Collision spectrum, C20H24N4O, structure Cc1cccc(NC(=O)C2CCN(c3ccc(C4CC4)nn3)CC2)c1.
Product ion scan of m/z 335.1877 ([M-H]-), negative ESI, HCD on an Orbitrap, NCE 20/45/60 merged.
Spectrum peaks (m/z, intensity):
mass_to_charge = [106.0656, 134.0716, 202.1339, 228.1135, 335.1876]
ab = [80, 43, 3, 5, 100]
ion = ["C7H8N-", "C7H8N3-", "C12H16N3-", "C13H14N3O-", "C20H23N4O-"]
